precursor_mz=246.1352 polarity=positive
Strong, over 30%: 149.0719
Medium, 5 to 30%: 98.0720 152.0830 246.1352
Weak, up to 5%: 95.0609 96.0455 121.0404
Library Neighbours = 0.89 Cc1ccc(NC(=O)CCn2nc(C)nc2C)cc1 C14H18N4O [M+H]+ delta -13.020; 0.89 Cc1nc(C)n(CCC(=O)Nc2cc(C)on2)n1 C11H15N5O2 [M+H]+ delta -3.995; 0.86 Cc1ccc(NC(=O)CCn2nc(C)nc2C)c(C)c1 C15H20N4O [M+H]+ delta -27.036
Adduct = [M+H]+
Candidate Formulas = C12H15N5O (+1.1 ppm), C12H23NS2 (+3.0 ppm), C9H16FN5O2 (-3.6 ppm), C7H15F4N5 (+6.4 ppm), C6H17F2N5O3 (-8.3 ppm); 8 CHNOPSFCl formulas within 10 ppm
Formula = C12H15N5O
Precursor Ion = C12H16N5O+
Fragments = 152.0830 C7H10N3O+; 149.0719 C8H9N2O+; 98.0720 C4H8N3+
Rdbe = 8
Smiles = N(C(=O)CCn1nc(C)nc1C)c1cccnc1
Name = 3-(3,5-dimethyl-1H-1,2,4-triazol-1-yl)-N-(pyridin-3-yl)propanamide
Instrument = Bruker timsTOF Pro 2
Collision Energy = 20 eV
Ccs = 159.3
